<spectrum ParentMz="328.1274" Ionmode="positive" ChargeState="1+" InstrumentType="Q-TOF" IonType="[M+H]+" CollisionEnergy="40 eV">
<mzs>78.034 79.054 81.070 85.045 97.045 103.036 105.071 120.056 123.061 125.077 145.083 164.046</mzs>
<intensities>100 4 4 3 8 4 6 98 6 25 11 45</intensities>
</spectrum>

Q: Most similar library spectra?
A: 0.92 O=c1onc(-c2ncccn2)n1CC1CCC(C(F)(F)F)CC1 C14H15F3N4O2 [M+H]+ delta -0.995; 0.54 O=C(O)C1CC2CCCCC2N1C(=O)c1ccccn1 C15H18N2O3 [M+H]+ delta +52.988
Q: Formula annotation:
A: C15H16F3N3O2
Q: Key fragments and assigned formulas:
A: 164.046 C7H6N3O2+; 145.083 C8H11F2+; 103.036 C5H5F2+; 97.045 C6H6F+; 78.034 C5H4N+
Q: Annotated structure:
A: O=c1onc(-c2ccccn2)n1CC1CCC(C(F)(F)F)CC1
